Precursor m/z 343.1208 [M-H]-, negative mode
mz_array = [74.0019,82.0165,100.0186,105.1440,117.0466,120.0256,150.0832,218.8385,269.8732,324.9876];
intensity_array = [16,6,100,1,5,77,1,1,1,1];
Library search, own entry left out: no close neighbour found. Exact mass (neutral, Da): 344.1285. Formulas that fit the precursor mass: C17H17FN4O3 (-1.1 ppm), C14H18F2N4O4 (-4.5 ppm), C13H13FN10O (+6.7 ppm); 74 CHNOPSFCl formulas within 10 ppm. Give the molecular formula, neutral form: C17H17FN4O3. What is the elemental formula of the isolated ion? C17H16FN4O3-. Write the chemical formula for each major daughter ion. 120.0256 C7H3FN-; 100.0186 C7H2N-; 82.0165 C3H2N2O-. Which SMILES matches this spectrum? CCn1cc(OC2COCC2NC(=O)c2ccc(F)c(C#N)c2)cn1. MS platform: Bruker timsTOF Pro 2. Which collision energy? 60 eV. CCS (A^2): 183.4.
